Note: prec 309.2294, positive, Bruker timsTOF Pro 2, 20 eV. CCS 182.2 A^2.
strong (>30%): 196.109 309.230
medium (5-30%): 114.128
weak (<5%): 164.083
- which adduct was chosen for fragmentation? [M+H]+
- What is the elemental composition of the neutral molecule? C16H28N4O2
- Assign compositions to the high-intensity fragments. 196.109 C9H14N3O2+, 114.128 C7H16N+
- What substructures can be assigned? methoxy, urea, piperidine, pyrazole
- Structure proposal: COCCn1nc(C)c(NC(=O)N2CC(C)CC(C)C2)c1C
